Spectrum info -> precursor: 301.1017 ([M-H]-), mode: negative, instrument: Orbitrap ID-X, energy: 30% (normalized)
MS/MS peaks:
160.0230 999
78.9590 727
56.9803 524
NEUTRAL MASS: 302.1089
FORMULA: C16H18N2O2S
RDBE: 9
